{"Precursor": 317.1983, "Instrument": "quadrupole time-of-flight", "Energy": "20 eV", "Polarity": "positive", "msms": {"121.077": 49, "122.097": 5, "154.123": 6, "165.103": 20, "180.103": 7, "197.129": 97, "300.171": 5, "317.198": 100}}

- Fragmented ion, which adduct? [M+H]+
- So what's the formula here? C17H24N4O2
- Inferred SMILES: COC1C2CC3CN(C(=O)NC4CCCc5cn[nH]c54)C1C3C2
- Exam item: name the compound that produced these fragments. 2-methoxy-N-(4,5,6,7-tetrahydro-1H-indazol-7-yl)-4-azatricyclo[4.2.1.0,3,7]nonane-4-carboxamide
